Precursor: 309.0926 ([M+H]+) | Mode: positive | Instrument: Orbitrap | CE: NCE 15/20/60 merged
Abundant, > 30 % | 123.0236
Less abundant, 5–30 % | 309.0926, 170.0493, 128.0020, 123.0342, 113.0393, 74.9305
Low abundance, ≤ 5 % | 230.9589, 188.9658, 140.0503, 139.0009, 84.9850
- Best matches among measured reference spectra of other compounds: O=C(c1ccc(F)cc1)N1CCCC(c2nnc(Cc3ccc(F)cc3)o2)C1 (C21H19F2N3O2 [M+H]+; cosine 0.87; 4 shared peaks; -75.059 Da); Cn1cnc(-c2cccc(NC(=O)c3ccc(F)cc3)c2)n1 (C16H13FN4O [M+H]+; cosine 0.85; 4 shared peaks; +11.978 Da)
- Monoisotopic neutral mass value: 308.0856
- Candidate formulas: C8H18F2N2O6S (-0.1 ppm), C12H13FN6OS (-0.8 ppm), C14H16F4OS (-1.5 ppm), C9H11F3N6O3 (+2.8 ppm), C14H14ClFN4O (+4.2 ppm); 30 CHNOPSFCl formulas within 5 ppm
- What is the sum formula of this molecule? C12H13FN6OS
- Connectivity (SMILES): S=C(NC(=O)c1ccc(F)cc1)Nc1nnn(CCC)n1
